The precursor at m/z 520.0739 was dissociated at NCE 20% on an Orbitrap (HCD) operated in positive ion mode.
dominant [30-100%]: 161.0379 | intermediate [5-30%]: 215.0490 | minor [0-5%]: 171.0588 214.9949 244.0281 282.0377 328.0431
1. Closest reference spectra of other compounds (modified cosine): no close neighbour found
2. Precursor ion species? [M+H]+
3. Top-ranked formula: C16H21N7O7S3
4. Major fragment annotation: 161.0379 C5H9N2O2S+
5. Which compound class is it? Organoheterocyclic compounds > Lactams > Beta lactams
6. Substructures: carboxylic acid, amide, lactam, methoxy, primary amine, thioether
7. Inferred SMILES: COC1(NC(=O)CSCC(N)C(=O)O)C(=O)N2C(C(=O)O)=C(CSc3nnnn3C)CSC21
8. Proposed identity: Cefminox
